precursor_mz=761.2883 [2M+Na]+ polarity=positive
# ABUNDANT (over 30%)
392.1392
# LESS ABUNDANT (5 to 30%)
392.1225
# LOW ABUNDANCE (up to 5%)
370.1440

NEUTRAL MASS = 369.1489
FORMULA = C20H20FN3O3
INSTRUMENT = Bruker timsTOF Pro 2
COLLISION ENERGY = stepped 20/40/60 eV
